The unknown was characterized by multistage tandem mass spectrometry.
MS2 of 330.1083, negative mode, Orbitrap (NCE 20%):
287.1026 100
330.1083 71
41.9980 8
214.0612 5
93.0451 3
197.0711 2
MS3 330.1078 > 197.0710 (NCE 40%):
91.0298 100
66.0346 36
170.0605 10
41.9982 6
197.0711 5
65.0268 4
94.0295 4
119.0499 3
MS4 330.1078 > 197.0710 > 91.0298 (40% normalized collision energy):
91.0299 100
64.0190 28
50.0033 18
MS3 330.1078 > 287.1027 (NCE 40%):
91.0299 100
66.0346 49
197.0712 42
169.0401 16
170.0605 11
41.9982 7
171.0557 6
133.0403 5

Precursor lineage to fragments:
C16H16N3O5- -(CHNO)-> C15H15N2O4-
Adduct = [M-H]-
Formula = C16H17N3O5
Name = N4-Benzoyl-2'-deoxycytidine
Smiles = O=C(Nc1ccn(C2CC(O)C(CO)O2)c(=O)n1)c1ccccc1
